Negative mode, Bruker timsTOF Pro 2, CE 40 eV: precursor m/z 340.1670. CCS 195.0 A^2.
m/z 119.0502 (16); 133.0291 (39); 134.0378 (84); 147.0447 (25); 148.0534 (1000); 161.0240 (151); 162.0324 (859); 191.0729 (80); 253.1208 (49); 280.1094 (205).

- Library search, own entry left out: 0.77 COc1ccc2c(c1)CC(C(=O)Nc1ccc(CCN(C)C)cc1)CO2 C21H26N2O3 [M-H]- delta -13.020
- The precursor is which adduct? [M-H]-
- Top-ranked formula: C19H23N3O3
- Groups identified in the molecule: amide, benzene ring, pyrazole
- Structure, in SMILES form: CCOc1ccc2c(c1)CC(C(=O)Nc1cn(C)nc1C1CC1)CO2
- Can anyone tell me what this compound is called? N-(3-cyclopropyl-1-methyl-1H-pyrazol-4-yl)-6-ethoxy-3,4-dihydro-2H-1-benzopyran-3-carboxamide
